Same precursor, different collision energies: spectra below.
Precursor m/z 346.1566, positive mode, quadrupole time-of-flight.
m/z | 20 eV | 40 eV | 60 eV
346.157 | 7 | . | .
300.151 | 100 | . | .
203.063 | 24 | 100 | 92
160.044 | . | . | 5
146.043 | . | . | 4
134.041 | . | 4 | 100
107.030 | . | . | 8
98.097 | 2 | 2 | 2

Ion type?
[M+H]+
Which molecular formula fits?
C18H20FN3O3
Give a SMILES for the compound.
Cn1nc(C(=O)NC2(C(=O)O)CCCCC2)cc1-c1ccc(F)cc1
